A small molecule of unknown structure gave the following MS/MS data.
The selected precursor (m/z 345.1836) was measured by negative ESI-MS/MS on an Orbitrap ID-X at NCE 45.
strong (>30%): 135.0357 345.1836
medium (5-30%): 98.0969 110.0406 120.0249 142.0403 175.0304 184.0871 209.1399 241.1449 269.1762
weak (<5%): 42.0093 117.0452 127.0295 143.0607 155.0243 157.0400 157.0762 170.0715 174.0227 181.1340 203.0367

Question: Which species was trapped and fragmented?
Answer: [M-H]-
Question: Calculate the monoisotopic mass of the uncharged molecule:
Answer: 346.1917
Question: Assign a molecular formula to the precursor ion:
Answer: C17H22FN6O-
Question: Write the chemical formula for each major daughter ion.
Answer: 142.0403 C8H4N3-; 110.0406 C6H5FN-; 98.0969 C6H12N-
Question: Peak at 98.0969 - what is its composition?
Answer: C6H12N-
Question: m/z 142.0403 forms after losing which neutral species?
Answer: C9H18FN3O
Question: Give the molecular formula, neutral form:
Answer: C17H23FN6O
Question: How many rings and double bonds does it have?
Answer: 9
Question: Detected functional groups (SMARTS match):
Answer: amide; tertiary amine; aniline nitrogen; benzene ring; piperazine; aryl fluoride
Question: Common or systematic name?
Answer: {5-[(2-fluorophenyl)amino]-1H-1,2,3-triazol-4-yl}[4-(2-methylpropyl)piperazin-1-yl]methanone
Question: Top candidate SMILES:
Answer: CC(C)CN1CCN(C(=O)c2n[nH]nc2Nc2ccccc2F)CC1
